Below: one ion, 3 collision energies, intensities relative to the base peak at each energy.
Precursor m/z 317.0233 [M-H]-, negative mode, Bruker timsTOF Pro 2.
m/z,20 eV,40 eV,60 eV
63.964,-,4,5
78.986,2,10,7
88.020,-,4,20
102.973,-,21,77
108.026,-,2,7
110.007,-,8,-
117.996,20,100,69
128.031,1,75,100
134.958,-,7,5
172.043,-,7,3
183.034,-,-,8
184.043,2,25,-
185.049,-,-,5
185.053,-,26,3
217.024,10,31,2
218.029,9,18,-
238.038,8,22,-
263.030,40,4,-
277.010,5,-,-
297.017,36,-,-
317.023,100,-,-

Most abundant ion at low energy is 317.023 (C12H11F2N2O2S2-); at high energy it is 128.031 (C6H4F2N-).
FRAGMENTS: 297.017 C12H10FN2O2S2-, 238.038 C11H8F2N2S-, 217.024 C11H6FN2S-, 128.031 C6H4F2N-, 88.020 C6H2N-
FORMULA: C12H12F2N2O2S2
SMILES: CS(=O)(=O)Cc1nc(CNc2c(F)cccc2F)cs1
NAME: 2,6-difluoro-N-{[2-(methanesulfonylmethyl)-1,3-thiazol-4-yl]methyl}aniline
